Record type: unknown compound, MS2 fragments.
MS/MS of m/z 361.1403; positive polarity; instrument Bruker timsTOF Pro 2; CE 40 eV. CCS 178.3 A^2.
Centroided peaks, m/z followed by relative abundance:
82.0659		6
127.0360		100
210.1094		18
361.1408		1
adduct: [M+H]+
formula: C16H22F2N2O3S
smiles: CCS(=O)(=O)CC(=O)NC1CCN(Cc2ccc(F)c(F)c2)CC1
name: N-{1-[(3,4-difluorophenyl)methyl]piperidin-4-yl}-2-(ethanesulfonyl)acetamide
